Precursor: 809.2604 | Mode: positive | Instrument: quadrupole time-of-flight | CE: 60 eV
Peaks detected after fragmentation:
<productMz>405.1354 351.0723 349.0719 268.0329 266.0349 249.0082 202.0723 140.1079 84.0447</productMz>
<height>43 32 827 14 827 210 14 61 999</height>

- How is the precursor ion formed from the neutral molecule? [2M+H]+
- Formula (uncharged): C17H20N6O4S
- What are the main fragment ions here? 140.1079 C8H14NO+, 84.0447 C4H6NO+
- Structure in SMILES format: n1cnn2c1NS(=O)(=O)c1cc(C(=O)NC3CC(=O)N(C(C)(C)C)C3)ccc1-2
